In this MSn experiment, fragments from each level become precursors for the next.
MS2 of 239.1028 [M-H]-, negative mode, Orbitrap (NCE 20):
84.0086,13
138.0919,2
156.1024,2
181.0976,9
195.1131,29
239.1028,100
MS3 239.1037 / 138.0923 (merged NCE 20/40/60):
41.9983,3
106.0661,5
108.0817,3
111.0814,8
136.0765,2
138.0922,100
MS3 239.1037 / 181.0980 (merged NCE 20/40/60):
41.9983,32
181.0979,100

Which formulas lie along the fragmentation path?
C11H15N2O4-, minus C3H3NO3 gives C8H12NO-
C11H15N2O4-, minus C2H2O2 gives C9H13N2O2-
Identify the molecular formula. C11H16N2O4
Structure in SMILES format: CN1C(=O)N(CC(=O)O)C(=O)C12CCCCC2
